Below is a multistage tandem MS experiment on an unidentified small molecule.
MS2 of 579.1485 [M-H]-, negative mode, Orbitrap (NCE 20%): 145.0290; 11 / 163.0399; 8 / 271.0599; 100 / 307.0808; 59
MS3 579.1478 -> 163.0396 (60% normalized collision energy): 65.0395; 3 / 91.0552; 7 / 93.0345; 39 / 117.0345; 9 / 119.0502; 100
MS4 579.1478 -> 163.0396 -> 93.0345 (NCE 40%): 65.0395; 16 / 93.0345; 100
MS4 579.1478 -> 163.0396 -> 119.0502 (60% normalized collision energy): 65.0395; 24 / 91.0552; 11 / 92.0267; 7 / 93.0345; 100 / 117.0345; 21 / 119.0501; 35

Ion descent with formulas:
C30H27O12- -(C21H20O9)-> C9H7O3- -(C3H2O2)-> C6H5O-
C30H27O12- -(C21H20O9)-> C9H7O3- -(CO2)-> C8H7O-
formula: C30H28O12
name: 7-[3-O-(4-Hydroxycinnamoyl)-beta-D-glucopyranosyloxy]-4',5-dihydroxyflavanone
smiles: O=C(C=Cc1ccc(O)cc1)OC1C(O)C(CO)OC(Oc2cc(O)c3c(c2)OC(c2ccc(O)cc2)CC3=O)C1O
reported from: Mabea fistulifera, Mabea caudata
